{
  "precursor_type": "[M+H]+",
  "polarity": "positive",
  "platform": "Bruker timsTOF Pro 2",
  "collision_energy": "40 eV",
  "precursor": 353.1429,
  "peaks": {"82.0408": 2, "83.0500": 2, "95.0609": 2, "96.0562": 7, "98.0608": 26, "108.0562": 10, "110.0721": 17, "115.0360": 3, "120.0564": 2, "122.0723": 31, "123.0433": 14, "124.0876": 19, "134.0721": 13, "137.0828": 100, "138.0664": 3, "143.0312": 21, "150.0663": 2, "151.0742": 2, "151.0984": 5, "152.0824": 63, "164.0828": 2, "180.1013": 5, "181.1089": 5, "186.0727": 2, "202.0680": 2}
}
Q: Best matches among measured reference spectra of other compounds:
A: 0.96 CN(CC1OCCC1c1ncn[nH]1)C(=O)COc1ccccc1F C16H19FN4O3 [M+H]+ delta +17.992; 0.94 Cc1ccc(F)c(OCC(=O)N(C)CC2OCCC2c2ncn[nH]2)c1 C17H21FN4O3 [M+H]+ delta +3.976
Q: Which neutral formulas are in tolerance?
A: C11H22ClFN8S (-1.3 ppm), C16H18F2N4O3 (+2.6 ppm), C11H24F3N2O5P (-5.3 ppm); 74 CHNOPSFCl formulas within 10 ppm
Q: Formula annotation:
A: C16H18F2N4O3
Q: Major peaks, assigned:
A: 143.0312 C7H5F2O+; 123.0433 C7H7O2+; 98.0608 C5H8NO+
Q: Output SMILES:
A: CN(CC1OCCC1c1ncn[nH]1)C(=O)COc1ccc(F)cc1F
